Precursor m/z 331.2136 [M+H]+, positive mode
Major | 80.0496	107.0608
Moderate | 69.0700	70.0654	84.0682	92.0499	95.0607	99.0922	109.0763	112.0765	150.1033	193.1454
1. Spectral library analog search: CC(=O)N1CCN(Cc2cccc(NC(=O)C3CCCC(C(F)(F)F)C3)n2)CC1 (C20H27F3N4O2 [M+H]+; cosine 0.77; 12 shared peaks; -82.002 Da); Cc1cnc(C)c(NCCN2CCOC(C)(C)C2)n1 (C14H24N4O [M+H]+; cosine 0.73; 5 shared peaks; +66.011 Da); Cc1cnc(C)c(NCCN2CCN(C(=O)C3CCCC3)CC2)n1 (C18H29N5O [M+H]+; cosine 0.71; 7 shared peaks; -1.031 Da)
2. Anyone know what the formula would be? C18H26N4O2
3. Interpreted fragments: 109.0763 C6H9N2+; 107.0608 C6H7N2+; 95.0607 C5H7N2+; 80.0496 C5H6N+; 69.0700 C5H9+
4. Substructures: amide, tertiary amine, pyridine, piperazine
5. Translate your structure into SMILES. CC(=O)N1CCN(Cc2cccc(NC(=O)C3CCCC3)n2)CC1
6. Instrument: Bruker timsTOF Pro 2
7. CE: 60 eV
8. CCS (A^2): 183.8
